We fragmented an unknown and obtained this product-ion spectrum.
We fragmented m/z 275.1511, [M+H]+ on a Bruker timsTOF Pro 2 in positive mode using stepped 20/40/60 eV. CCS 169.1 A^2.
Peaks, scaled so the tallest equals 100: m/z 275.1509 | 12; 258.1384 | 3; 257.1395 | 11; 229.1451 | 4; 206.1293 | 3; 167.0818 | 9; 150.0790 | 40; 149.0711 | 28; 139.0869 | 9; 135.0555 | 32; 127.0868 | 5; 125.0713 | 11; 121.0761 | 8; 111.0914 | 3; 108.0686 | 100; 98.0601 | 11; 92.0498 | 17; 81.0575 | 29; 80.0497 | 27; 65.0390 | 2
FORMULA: C14H18N4O2
SMILES: Cc1cccc(NC(=O)COc2c(C)nn(C)c2C)n1
